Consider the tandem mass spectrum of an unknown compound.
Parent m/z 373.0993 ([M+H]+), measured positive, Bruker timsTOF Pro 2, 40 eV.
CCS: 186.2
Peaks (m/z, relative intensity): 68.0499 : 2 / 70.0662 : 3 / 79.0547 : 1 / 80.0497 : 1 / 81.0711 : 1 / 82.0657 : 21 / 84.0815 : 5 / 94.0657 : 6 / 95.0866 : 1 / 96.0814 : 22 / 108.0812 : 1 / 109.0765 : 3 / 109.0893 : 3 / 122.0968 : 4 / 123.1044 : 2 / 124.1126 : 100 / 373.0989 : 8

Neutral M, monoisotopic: 372.0911. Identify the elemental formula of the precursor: C16H22ClN2O4S+. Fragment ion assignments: 124.1126 C8H14N+; 122.0968 C8H12N+; 109.0765 C6H9N2+; 96.0814 C6H10N+; 94.0657 C6H8N+; 84.0815 C5H10N+; 82.0657 C5H8N+; 70.0662 C4H8N+. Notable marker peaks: 84.0815 = tetrahydropyridinium (piperidine type). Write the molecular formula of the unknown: C16H21ClN2O4S. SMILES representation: C=CCN1CCC(NS(=O)(=O)c2cc(Cl)cc(C(=O)O)c2C)CC1.
